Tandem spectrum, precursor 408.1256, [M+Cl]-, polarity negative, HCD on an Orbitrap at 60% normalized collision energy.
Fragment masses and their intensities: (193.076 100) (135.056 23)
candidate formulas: C20H24ClN3O2 (+1.3 ppm), C10H22ClF2N9O2 (+2.4 ppm), C16H22F3N5S (+3.7 ppm); 36 CHNOPSFCl formulas within 5 ppm
formula: C20H24ClN3O2
fragments: 193.076 C13H9N2-; 135.056 C7H7N2O-
groups: amide, urea, benzene ring, piperidine, aryl chloride
smiles: CNC(=O)C1CCCN(C(=O)NC(C)c2ccc(Cl)c3ccccc23)C1
